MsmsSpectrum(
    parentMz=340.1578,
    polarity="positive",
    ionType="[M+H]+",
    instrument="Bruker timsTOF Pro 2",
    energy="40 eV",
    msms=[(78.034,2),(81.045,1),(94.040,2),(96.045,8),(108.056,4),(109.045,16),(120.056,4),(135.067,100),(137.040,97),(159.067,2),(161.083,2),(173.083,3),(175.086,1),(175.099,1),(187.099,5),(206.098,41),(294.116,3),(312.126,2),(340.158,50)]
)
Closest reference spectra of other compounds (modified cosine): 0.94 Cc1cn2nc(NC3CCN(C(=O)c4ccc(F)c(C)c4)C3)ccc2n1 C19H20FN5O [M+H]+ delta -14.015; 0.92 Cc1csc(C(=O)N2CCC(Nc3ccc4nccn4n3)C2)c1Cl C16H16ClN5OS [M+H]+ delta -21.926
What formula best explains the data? C18H18FN5O
Parent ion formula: C18H19FN5O+
Determine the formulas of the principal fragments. 206.098 C12H13FNO+, 137.040 C8H6FO+, 109.045 C7H6F+
functional_groups: amide, benzene ring, pyrrolidine, imidazole, aryl fluoride
Structure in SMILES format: Cc1c(F)cccc1C(=O)N1CCC(Nc2ccc3nccn3n2)C1
